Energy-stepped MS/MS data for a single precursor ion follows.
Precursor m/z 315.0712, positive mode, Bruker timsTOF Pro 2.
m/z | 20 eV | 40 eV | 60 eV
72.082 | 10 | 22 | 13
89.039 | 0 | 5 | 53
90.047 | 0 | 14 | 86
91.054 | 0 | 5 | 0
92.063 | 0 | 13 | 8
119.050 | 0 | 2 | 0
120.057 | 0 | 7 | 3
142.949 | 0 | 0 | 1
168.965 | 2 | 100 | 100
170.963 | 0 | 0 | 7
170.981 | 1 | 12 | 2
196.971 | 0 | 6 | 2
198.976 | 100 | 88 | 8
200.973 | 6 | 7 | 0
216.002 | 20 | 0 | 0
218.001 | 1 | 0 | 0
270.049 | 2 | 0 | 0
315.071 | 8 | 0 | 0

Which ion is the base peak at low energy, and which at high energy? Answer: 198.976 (C8H8BrO+) and 168.965 (C7H6Br+), respectively.
ADDUCT	[M+H]+
FORMULA	C13H19BrN2O2
SMILES	COc1ccc(Br)cc1CNC(=O)C(N)C(C)C
